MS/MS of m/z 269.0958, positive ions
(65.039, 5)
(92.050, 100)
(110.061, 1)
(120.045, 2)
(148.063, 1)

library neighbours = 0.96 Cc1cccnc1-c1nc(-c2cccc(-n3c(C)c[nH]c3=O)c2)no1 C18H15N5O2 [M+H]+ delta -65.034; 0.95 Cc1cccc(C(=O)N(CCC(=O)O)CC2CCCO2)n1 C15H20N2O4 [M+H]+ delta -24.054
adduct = [M+H]+
neutral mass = 268.0882
candidate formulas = C12H16N2O3S (+1.3 ppm), C12H14ClFN4 (-2.2 ppm), C9H17FN2O4S (-2.9 ppm); 29 CHNOPSFCl formulas within 10 ppm
formula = C12H16N2O3S
smiles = Cc1cccc(C(=O)N(C)C2CCS(=O)(=O)C2)n1
instrument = Bruker timsTOF Pro 2
collision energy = 40 eV
ccs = 154.6
